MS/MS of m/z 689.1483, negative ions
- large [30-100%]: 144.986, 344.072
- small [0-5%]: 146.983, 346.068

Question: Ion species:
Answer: [2M-H]-
Question: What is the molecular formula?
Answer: C15H17ClFNO5
Question: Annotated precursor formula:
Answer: C30H33Cl2F2N2O10-
Question: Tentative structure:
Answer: O=C(O)CN(C(=O)COc1ccc(F)c(Cl)c1)C1CCOCC1
Question: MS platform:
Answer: Bruker timsTOF Pro 2
Question: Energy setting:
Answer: 20/40/60 eV combined
Question: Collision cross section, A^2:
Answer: 255.3
